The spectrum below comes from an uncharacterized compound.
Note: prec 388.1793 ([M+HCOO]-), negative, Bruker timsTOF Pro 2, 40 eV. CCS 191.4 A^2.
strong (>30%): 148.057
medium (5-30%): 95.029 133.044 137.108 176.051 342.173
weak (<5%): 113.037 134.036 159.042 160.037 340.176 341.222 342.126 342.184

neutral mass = 343.1808
precursor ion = C19H23FN5O3-
fragments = 176.051 C10H7FNO-; 148.057 C9H7FN-; 137.108 C8H13N2-; 133.044 C9H6F-; 95.029 C6H4F-
formula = C18H22FN5O
rdbe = 10
groups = urea; benzene ring; piperidine; aryl fluoride
smiles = O=C(NC1CCc2c(F)cccc21)N1CCC(Cn2ccnn2)CC1
